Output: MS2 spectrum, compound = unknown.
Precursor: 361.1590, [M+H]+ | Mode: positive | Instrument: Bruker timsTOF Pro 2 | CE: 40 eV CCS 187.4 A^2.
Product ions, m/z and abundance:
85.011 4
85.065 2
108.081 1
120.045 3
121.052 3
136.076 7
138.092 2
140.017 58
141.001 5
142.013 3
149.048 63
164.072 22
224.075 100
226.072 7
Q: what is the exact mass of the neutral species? 360.1508
Write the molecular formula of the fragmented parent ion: C19H25N2O3S+
Give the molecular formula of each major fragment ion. 224.075 C11H14NO2S+, 164.072 C9H10NO2+, 149.048 C8H7NO2+, 140.017 C6H6NOS+, 136.076 C8H10NO+
What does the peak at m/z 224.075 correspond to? C11H14NO2S+
Identify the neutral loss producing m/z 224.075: C8H11NO
Formula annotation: C19H24N2O3S
What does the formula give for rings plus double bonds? 9
Substructures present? amide; methoxy; benzene ring; thiophene
2D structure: COc1ccccc1N(C)C(=O)c1sc(NC(=O)C(C)(C)C)cc1C
